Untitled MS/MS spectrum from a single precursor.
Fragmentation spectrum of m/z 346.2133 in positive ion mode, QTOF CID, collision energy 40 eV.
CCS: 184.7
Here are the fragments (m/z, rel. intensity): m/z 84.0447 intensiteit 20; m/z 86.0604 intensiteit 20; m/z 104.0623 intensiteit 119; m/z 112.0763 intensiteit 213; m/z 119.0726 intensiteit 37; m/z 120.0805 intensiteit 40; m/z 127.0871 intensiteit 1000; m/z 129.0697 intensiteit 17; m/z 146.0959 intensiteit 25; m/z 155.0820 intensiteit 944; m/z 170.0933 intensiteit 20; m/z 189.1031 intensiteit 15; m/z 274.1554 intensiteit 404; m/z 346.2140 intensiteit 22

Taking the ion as [M+H]+, the neutral mass is 346.2133 - 1.0073 = 345.2060 Da.
Within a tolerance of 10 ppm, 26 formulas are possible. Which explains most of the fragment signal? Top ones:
C16H28FN3O4 -1.0 ppm, 82%
C19H27N3O3 +2.3 ppm, 96%
C13H28N7O2P +5.3 ppm, 95%
C12H24FN9O2 +6.7 ppm, 97%
Tied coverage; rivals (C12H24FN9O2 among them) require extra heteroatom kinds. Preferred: C19H27N3O3, +2.3 ppm, RDBE 8.
Assigned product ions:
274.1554 C15H20N3O2+, loss of C4H8O
155.0820 C7H11N2O2+, loss of C12H17NO
127.0871 C6H11N2O+, loss of C13H17NO2
120.0805 C8H10N+, loss of C11H18N2O3
119.0726 C8H9N+, loss of C11H19N2O3
112.0763 C6H10NO+, loss of C13H18N2O2
104.0623 C8H8+, loss of C11H20N3O3
Which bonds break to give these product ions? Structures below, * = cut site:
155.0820 *CCN1C(=O)NC(C)(C)C1=O
112.0763 *C1CN(*)C(C)(C)CO1
104.0623 *CC(*)c1ccccc1
Solution: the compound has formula C19H27N3O3 and SMILES c1(C2CN(CCN3C(=O)NC(C)(C)C3=O)C(C)(C)CO2)ccccc1.
